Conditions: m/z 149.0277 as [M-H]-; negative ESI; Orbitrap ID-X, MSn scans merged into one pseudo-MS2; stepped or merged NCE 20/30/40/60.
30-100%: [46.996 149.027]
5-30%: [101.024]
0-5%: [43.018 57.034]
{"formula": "C5H10O3S", "neutral_losses": "CH4S (methanethiol) to 101.024", "np_class": "Fatty acids > Fatty Acids and Conjugates", "smiles": "OC(=O)C(O)CCSC", "name": "2-Hydroxy-4-(methylthio)butyric acid"}
